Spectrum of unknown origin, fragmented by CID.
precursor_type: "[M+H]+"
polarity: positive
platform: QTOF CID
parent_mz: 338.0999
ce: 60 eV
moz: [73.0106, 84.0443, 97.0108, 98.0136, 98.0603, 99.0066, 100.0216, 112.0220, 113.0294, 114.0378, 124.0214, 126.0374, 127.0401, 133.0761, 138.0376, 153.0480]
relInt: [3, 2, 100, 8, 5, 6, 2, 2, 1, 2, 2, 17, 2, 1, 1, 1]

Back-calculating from [M+H]+, 338.0999 - 1.0073 yields a neutral mass of 337.0926 Da.
Note: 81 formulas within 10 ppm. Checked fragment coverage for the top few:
C12H20FN3O3S2 -1.2 ppm, 100%
C13H13F2N7S +1.5 ppm, 100%
C10H14F3N7OS -1.9 ppm, 100%
C15H19N3O2S2 +2.2 ppm, 100%
C15H19N3O2S2 or C13H13F2N7S? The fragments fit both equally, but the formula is C15H19N3O2S2 (+2.2 ppm, RDBE 8).
Explaining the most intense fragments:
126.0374 C6H8NS+, loss of C9H12N2O2S
98.0603 C5H8NO+, loss of C10H12N2OS2
97.0108 C5H5S+, loss of C10H15N3O2S
Parts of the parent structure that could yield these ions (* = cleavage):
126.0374 *CC(*)c1nc(C)cs1
98.0603 *CN1CCOC(*)C1
97.0108 *Cc1cccs1
Confirmed: Cc1csc(C2CN(CC(=O)NCc3cccs3)CCO2)n1 (C15H19N3O2S2).
